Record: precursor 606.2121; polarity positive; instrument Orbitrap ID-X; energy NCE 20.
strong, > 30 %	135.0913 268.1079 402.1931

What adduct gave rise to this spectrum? [M+H]+. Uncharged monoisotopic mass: 605.2050. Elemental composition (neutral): C32H27F4N5O3. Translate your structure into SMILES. CCOc1ccc(-n2c(C(C)N(Cc3cccnc3)C(=O)Cc3ccc(F)c(C(F)(F)F)c3)nc3ncccc3c2=O)cc1.
